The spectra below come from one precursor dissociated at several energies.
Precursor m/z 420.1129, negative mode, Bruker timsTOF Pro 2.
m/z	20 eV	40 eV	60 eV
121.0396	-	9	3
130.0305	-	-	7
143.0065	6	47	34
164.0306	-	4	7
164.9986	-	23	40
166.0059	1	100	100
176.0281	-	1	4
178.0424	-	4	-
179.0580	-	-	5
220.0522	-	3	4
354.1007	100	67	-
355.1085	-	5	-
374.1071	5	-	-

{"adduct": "[M+HCOO]-", "formula": "C19H19ClFN3O2", "smiles": "O=C(Cc1c(F)cccc1Cl)NC1CCN(C(=O)c2ccncc2)CC1"}
